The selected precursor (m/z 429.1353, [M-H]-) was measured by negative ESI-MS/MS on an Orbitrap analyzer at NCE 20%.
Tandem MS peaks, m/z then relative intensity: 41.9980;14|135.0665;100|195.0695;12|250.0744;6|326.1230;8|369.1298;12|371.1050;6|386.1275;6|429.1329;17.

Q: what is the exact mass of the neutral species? 430.1423. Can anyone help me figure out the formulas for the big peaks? 250.0744 C13H8N5O-; 41.9980 CNO-. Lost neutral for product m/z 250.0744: C6H13NO3S. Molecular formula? C19H22N6O4S. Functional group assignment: amide, methoxy, thioether, benzene ring, pyrimidine. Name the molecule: N-(3,4-DIMETHOXYPHENYL)-2-[3-OXO-7-(THIOMORPHOLIN-4-YL)-2H,3H-[1,2,4]TRIAZOLO[4,3-A]PYRIMIDIN-2-YL]ACETAMIDE. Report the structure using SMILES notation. n1c(N2CCSCC2)ccn2c(=O)n(CC(=O)Nc3ccc(OC)c(OC)c3)nc12.
